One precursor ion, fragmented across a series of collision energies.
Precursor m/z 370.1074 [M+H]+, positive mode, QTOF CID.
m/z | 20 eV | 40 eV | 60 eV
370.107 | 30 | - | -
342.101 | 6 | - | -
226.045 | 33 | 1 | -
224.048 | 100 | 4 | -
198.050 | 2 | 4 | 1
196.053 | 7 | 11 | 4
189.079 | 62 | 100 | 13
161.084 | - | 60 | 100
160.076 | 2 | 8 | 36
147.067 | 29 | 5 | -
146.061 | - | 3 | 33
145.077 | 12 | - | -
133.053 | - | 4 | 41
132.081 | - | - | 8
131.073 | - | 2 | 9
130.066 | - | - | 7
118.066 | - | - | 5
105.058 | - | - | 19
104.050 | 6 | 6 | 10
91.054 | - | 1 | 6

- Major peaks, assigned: 224.048 C11H11ClNO2+; 196.053 C10H11ClNO+; 160.076 C10H10NO+; 147.067 C7H7N4+; 146.061 C9H8NO+; 105.058 C7H7N+
- What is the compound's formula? C18H16ClN5O2
- Propose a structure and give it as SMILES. CC(C(=O)N1CCOc2c(Cl)cccc21)n1nnc(-c2ccccc2)n1
